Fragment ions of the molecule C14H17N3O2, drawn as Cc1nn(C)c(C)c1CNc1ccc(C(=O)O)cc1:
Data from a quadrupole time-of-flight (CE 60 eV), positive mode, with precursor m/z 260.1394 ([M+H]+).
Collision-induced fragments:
65.0389|5 67.0418|13 68.0499|11 77.0388|21 78.0462|4 79.0546|7 80.0494|17 82.0654|100 94.0657|44 96.0810|8 104.0493|6 106.0650|6 107.0604|9 108.0685|15 109.0759|12 111.0918|6 123.0920|31 150.0555|7
